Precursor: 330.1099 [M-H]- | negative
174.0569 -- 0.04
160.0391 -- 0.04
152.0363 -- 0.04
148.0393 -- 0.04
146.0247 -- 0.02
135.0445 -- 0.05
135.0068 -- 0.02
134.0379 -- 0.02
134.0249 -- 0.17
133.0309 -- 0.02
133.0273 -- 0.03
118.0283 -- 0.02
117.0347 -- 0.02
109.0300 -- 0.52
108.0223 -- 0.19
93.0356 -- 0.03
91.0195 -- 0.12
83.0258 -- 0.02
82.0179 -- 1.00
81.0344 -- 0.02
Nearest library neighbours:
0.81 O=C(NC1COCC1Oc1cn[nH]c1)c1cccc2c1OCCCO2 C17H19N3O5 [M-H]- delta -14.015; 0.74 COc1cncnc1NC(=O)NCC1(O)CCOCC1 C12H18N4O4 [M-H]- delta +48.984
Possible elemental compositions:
C16H17N3O5 (+1.1 ppm), C11H20F3N3O3S (-1.7 ppm), C9H20ClF2N7S (+4.3 ppm), C16H20ClF2NO2 (+6.4 ppm), C9H22N3O8P (+8.2 ppm); 59 CHNOPSFCl formulas within 10 ppm
Based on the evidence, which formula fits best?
C16H17N3O5
What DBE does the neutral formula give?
10
Contained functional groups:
amide; benzene ring; pyrazole
Molecular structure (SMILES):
O=C(NC1COCC1Oc1cn[nH]c1)c1cccc2c1OCCO2
Instrument:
Bruker timsTOF Pro 2
Collision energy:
60 eV
CCS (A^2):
173.9
